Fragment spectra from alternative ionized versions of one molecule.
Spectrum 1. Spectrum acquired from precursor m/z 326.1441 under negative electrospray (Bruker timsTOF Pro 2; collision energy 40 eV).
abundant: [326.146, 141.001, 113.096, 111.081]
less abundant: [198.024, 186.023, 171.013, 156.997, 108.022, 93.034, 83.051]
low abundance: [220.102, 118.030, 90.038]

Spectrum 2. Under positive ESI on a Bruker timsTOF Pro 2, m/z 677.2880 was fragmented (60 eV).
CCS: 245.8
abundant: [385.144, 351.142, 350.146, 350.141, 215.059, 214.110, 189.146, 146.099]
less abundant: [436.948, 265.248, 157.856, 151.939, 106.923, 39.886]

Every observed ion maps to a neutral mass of 327.1514 from 326.1441 as [M-H]-; 327.1494 from 677.2880 as [2M+Na]+.
1. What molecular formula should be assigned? C16H25NO4S
2. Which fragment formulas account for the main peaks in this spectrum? from the [2M+Na]+ precursor, 350.141 C16H25NNaO4S+
3. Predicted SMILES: COc1ccccc1S(=O)(=O)NCCOC1CCCCCC1
4. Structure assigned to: N-[2-(cycloheptyloxy)ethyl]-2-methoxybenzene-1-sulfonamide
